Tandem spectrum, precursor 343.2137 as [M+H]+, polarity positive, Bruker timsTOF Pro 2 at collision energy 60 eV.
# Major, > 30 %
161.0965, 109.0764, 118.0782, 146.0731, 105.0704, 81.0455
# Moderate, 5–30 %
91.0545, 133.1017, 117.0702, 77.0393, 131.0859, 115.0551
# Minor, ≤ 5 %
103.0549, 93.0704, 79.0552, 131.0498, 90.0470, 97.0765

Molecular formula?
C19H26N4O2
Proposed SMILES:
CCn1ccnc1CNC(=O)CNC(=O)c1ccc(C(C)(C)C)cc1
